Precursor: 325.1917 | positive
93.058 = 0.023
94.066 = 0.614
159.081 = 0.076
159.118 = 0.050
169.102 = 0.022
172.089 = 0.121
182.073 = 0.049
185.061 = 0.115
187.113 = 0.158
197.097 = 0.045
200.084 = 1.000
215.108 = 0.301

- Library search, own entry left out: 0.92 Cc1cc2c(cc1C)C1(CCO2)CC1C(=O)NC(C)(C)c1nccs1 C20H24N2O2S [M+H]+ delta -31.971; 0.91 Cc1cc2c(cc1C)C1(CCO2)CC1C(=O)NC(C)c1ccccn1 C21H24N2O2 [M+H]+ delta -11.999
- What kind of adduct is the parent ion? [M+H]+
- Monoisotopic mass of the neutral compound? 324.1838
- Candidate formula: C20H24N2O2
- Interpreted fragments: 215.108 C14H15O2+, 200.084 C13H12O2+, 94.066 C6H8N+
- Degrees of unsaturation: 10
- Top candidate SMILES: C1(C(=O)NCCc2ccc[nH]2)CC12CCOc1cc(C)c(C)cc12
- Which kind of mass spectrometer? Bruker timsTOF Pro 2
- Collision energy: 40 eV
- CCS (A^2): 170.8
